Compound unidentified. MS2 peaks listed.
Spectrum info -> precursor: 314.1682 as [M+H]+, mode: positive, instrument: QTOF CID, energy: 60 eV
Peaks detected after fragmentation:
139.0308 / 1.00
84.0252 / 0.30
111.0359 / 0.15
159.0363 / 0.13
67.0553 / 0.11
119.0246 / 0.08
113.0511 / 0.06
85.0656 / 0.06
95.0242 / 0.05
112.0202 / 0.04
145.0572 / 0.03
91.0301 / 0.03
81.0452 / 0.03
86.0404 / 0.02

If [M+H]+ is correct, the neutral compound is 314.1682 - 1.0073 = 313.1609 Da.
formula_candidates=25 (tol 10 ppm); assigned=C15H21F2N3O2; error=+2.4 ppm; rdbe=6
Subformula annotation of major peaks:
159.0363 C6H5F2N2O+, loss of C9H17NO
113.0511 C5H6FN2+, loss of C10H16FNO2
111.0359 C5H4FN2+, loss of C10H18FNO2
95.0242 C4H3N2O+, loss of C11H19F2NO
85.0656 C5H9O+, loss of C10H13F2N3O
67.0553 C5H7+, loss of C10H15F2N3O2
This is 5-[(4aR,7aR)-2,2-dimethyl-octahydrocyclopenta[b][1,4]oxazine-4-carbonyl]-1-(2,2-difluoroethyl)-1H-pyrazole (C15H21F2N3O2): CC1(C)CN(C(=O)c2ccnn2CC(F)F)C2CCCC2O1
